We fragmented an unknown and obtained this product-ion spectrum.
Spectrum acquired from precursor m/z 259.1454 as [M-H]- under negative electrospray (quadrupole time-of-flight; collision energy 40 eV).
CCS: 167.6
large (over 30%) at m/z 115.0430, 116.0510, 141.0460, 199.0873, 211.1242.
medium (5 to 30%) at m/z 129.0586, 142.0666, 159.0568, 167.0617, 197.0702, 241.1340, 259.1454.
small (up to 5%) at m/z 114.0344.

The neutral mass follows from [M-H]- as 259.1454 + 1.0073 = 260.1527 Da.
Candidates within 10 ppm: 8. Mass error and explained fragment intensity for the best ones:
C15H20N2O2 +0.8 ppm, 96%
C12H21FN2O3 -3.6 ppm, 8%
C10H20F4N2O +5.8 ppm, 18%
C8H17FN8O +6.7 ppm, 63%
Fragment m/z 211.1242 (C14H15N2-) is derivable from C15H20N2O2 only; C8H17FN8O lacks the atoms for it.
Looks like C15H20N2O2 is the answer: fragments fit, +0.8 ppm, RDBE 7.
My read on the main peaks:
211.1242 C14H15N2-, loss of CH4O2
199.0873 C12H11N2O-, loss of C3H8O
141.0460 C9H5N2-, loss of C6H14O2
116.0510 C8H6N-, loss of C7H13NO2
115.0430 C8H5N-, loss of C7H14NO2
Our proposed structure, CC(C)C(C)(CO)NC(=O)c1ccc2[nH]ccc2c1, matches the formula C15H20N2O2.
